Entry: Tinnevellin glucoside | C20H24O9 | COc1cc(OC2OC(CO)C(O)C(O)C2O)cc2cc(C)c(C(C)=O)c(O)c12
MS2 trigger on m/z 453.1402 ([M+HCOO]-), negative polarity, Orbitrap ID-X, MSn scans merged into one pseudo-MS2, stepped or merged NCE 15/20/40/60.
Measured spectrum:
dominant, > 30 %: 407.1345 [C20H23O9-]; 245.0810 [C14H13O4-]; 244.0730 [C14H12O4-]; 215.0703 [C13H11O3-]; 230.0574 [C13H10O4-]. intermediate, 5–30 %: 229.0497 [C13H9O4-]; 201.0552 [C12H9O3-]; 216.0784 [C13H12O3-]; 214.0633 [C13H10O3-].
